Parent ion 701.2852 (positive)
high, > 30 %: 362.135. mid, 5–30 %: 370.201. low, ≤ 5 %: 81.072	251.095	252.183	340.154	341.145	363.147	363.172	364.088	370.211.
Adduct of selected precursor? [2M+Na]+
Composition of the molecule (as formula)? C20H21NO4
What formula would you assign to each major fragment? 362.135 C20H21NNaO4+
Molecular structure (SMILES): O=C(c1ccc2c(c1)OCCO2)N1CC(O)C(Cc2ccccc2)C1
Instrument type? Bruker timsTOF Pro 2
Which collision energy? 60 eV
Collision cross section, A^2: 268.6
